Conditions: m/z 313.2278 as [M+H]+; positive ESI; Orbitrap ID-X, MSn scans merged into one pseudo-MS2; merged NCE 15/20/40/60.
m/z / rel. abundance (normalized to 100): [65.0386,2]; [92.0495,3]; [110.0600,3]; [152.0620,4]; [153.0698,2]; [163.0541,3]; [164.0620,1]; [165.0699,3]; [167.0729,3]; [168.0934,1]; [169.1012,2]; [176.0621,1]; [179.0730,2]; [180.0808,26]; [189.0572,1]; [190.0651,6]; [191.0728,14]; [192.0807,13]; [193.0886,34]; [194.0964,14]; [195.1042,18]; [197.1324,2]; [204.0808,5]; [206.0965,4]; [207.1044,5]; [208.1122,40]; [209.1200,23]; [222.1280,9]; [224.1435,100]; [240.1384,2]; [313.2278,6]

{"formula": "C20H28N2O", "smiles": "CCc1cccc(CC)c1C(OCCN(C)C)c1ccncc1"}
